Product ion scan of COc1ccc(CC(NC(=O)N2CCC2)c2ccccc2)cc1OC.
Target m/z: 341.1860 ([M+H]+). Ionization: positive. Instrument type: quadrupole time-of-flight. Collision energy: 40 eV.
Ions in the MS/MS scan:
• 210.1045 999 C15H14O+
• 226.0998 711 C15H14O2+
• 194.0738 383
• 209.0971 376 C15H13O+
• 166.0785 331
• 195.0808 281 C14H11O+
• 241.1232 278 C16H17O2+
• 181.1021 245 C14H13+
• 91.0553 225 C7H7+
• 165.0707 194
• 117.0711 192 C9H9+
• 179.0864 185 C14H11+
CCS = 184.1
